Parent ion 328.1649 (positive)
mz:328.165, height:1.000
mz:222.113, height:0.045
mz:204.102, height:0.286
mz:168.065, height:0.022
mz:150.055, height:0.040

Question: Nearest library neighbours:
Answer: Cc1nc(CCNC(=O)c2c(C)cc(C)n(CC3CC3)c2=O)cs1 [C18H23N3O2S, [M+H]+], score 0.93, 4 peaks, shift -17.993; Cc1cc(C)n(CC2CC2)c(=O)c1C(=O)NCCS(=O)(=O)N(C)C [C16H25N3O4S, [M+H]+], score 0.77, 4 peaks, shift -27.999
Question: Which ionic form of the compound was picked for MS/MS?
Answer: [M+H]+
Question: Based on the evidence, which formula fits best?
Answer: C18H21N3O3
Question: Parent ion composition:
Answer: C18H22N3O3+
Question: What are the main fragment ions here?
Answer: 204.102 C12H14NO2+, 150.055 C8H8NO2+
Question: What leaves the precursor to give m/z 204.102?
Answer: C6H8N2O
Question: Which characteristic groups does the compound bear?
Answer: amide; methoxy; pyridine
Question: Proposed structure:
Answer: c1nc(OC)ccc1NC(=O)c1c(C)cc(C)n(CC2CC2)c1=O
Question: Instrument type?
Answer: Orbitrap ID-X
Question: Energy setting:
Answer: NCE 20
